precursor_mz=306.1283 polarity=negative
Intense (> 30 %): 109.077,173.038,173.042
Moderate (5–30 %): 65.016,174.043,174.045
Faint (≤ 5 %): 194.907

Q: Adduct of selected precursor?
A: [M-H]-
Q: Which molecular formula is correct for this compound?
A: C15H21N3O2S
Q: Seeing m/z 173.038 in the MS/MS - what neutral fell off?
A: C9H11N
Q: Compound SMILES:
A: CCc1cccc(C)c1NS(=O)(=O)c1cn(C(C)C)cn1
Q: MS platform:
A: Bruker timsTOF Pro 2
Q: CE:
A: 40 eV
Q: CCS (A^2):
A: 175.6
